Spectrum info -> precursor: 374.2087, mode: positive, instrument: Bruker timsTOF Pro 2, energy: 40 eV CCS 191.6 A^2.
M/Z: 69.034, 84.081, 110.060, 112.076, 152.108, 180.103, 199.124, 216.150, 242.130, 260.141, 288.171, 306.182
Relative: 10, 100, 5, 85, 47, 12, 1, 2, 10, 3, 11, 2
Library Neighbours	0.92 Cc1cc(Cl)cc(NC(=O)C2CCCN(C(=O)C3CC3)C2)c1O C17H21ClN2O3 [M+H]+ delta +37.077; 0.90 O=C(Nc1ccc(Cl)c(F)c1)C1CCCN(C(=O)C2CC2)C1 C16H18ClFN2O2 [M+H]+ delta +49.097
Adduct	[M+H]+
Formula	C20H27N3O4
Precursor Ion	C20H28N3O4+
Fragments	152.108 C9H14NO+; 112.076 C6H10NO+; 84.081 C5H10N+
Diagnostic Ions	84.081 = tetrahydropyridinium (piperidine type)
Rdbe	9
Smiles	CCOC(=O)Nc1cccc(NC(=O)C2CCCN(C(=O)C3CC3)C2)c1C
